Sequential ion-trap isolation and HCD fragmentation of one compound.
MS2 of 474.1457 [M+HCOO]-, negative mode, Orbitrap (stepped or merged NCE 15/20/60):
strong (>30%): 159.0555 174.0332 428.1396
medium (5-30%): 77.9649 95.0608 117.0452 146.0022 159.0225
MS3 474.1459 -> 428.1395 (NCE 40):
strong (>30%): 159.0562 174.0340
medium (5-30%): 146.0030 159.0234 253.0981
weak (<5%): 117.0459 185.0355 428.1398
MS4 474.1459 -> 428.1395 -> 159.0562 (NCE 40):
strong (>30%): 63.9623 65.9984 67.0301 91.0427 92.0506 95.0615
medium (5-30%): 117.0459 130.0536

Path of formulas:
C21H24N5O6S- -(CH2O2)-> C20H22N5O4S- -(C11H15N3O3S)-> C9H7N2O-
1. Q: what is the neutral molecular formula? C20H23N5O4S
2. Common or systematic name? 1-[(1-ETHYL-1H-IMIDAZOL-4-YL)SULFONYL]-N-[3-(1,2-OXAZOL-5-YL)PHENYL]PIPERIDINE-4-CARBOXAMIDE
3. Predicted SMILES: CCn1cnc(S(=O)(=O)N2CCC(C(=O)Nc3cccc(-c4ccno4)c3)CC2)c1
